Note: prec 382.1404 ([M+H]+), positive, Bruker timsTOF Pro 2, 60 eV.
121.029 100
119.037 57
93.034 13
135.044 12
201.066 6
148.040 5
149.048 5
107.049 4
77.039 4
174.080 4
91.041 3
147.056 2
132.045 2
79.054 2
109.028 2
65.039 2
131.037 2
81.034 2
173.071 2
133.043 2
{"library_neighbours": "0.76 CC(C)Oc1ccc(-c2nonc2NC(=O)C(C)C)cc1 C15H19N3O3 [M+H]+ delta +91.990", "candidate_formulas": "C20H19N3O5 (+1.7 ppm), C14H20N7O4P (+4.4 ppm), C11H24ClF3N5O2P (+6.0 ppm), C10H22F3N5O5S (+9.8 ppm); 116 CHNOPSFCl formulas within 10 ppm", "formula": "C20H19N3O5", "precursor_ion": "C20H20N3O5+", "fragments": "121.029 C7H5O2+; 119.037 C7H5NO+; 93.034 C6H5O+", "diagnostic_ions": "77.039 = phenyl", "groups": "amide; benzene ring", "smiles": "c1cc(-c2nonc2NC(=O)C2COc3ccccc3O2)ccc1OC(C)C"}
